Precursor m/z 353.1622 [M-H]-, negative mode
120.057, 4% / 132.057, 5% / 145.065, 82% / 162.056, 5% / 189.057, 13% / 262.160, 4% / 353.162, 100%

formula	C19H22N4O3
smiles	Cc1cc2cc(C(=O)N(C)CC3OCCC3c3ncn[nH]3)oc2cc1C
name	N,5,6-trimethyl-N-{[(2S,3S)-3-(1H-1,2,4-triazol-5-yl)oxolan-2-yl]methyl}-1-benzofuran-2-carboxamide
instrument	Bruker timsTOF Pro 2
collision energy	stepped 20/40/60 eV
ccs	196.1
